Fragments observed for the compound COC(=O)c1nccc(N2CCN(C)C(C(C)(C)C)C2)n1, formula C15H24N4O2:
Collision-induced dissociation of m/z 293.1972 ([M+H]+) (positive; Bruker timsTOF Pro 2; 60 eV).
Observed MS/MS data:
# Large (> 30 %)
120.0563 [C6H6N3+] / 93.0454 [C5H5N2+] / 136.0882 [C7H10N3+] / 94.0419 [C4H4N3+] / 163.0987 [C8H11N4+] / 106.0408 [C5H4N3+]
# Medium (5–30 %)
232.1084 [C12H14N3O2+] / 134.0721 [C7H8N3+]
CCS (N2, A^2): 168.8
